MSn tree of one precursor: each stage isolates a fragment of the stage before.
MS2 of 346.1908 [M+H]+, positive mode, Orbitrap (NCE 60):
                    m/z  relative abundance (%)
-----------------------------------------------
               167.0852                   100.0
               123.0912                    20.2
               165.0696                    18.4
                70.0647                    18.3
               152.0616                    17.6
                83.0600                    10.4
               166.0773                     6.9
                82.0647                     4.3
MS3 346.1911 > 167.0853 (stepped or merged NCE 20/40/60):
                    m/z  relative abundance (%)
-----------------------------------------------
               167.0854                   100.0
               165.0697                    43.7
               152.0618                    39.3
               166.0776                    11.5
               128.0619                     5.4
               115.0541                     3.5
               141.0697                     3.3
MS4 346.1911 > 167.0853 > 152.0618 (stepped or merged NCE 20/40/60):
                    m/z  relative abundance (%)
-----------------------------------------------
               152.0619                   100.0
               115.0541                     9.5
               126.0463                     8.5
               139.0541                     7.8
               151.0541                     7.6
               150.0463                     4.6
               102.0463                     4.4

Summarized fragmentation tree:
C22H24N3O+ -(C9H13N3O)-> C13H11+ -(CH3)-> C12H8+
Formula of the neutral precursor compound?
C22H23N3O
Proposed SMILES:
C(C1CN(C(=O)C(c2ccccc2)c2ccccc2)C1)n1ccnc1C
